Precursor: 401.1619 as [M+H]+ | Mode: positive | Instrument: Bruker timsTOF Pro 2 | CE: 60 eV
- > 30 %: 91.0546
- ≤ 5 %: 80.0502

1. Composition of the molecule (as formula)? C23H20N4O3
2. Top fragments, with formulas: 91.0546 C7H7+, 80.0502 C5H6N+
3. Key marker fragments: 91.0546 = benzyl/tropylium
4. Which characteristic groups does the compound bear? amide; benzene ring; pyridine; pyrimidine
5. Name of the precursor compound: N-benzyl-1-methyl-2-oxo-N-[(4-oxo-3,4-dihydroquinazolin-2-yl)methyl]-1,2-dihydropyridine-4-carboxamide
6. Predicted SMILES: Cn1ccc(C(=O)N(Cc2ccccc2)Cc2nc3ccccc3c(=O)[nH]2)cc1=O
